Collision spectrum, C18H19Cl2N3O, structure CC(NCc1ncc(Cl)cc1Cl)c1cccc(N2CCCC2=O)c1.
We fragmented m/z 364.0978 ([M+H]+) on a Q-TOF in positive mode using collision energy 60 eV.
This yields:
**large (30-100%)** 118.0657 / 120.0812 / 130.0655 / 132.0812 / 144.0812 / 159.9719 / 170.0968 / 188.1075
**medium (5-30%)** 91.0549 / 103.0546 / 105.0705 / 117.0578 / 123.9953 / 125.0025 / 131.0730 / 145.0886 / 160.1127
